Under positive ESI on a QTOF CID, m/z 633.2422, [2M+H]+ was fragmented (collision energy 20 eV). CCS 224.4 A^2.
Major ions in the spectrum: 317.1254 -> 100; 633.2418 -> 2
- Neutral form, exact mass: 316.1172
- Determine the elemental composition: C15H16N4O4
